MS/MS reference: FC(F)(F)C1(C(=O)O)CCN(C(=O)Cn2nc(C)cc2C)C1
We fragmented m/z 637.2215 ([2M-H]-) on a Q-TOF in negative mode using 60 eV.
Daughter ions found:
x: 95.0624; y: 23
x: 118.0317; y: 9
x: 134.0717; y: 2; ann: C7H8N3-
x: 135.0562; y: 99; ann: C7H7N2O-
x: 138.0362; y: 4
x: 214.1008; y: 4
x: 254.1117; y: 100
